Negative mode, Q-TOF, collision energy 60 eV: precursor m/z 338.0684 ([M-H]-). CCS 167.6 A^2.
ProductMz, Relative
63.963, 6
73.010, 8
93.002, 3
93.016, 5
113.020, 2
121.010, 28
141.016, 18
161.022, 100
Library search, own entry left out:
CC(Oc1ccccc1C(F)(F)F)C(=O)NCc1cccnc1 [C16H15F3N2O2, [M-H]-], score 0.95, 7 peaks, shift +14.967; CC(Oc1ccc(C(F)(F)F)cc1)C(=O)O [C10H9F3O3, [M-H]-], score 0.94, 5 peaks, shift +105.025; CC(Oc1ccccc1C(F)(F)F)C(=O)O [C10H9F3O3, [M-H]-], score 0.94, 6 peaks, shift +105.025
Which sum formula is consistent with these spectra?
C13H16F3NO4S
What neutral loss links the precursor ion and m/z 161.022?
C6H11NO3S
Functional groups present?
amide; sulfone; phenol; benzene ring; trifluoromethyl
Structure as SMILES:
CCS(=O)(=O)CCN(C)C(=O)c1ccc(C(F)(F)F)cc1O
Which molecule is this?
N-[2-(ethanesulfonyl)ethyl]-2-hydroxy-N-methyl-4-(trifluoromethyl)benzamide
